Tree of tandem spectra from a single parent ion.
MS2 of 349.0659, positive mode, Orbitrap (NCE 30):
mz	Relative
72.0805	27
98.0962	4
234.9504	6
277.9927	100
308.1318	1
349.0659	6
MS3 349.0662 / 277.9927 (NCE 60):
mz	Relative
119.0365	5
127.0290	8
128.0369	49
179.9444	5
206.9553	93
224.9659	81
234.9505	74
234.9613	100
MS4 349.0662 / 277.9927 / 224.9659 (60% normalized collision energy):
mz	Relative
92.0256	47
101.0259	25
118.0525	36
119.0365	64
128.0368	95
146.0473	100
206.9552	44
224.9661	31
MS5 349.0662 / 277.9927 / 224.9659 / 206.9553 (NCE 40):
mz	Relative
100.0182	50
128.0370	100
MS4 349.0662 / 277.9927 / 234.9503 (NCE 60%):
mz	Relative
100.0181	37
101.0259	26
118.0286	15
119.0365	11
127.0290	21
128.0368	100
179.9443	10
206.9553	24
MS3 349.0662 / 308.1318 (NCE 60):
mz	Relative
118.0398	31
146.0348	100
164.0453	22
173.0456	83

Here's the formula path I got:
C15H18BrN4O+, minus C4H9N gives C11H9BrN3O+, minus C3H3N gives C8H6BrN2O+, minus H2O gives C8H4BrN2+
C15H18BrN4O+, minus C4H9N gives C11H9BrN3O+, minus C2H5N gives C9H4BrN2O+
Question: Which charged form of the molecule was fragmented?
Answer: [M+H]+
Question: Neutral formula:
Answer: C15H17BrN4O
Question: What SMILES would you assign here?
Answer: O=C(NCCN1CCCC1)c1cc(Br)c2nccnc2c1
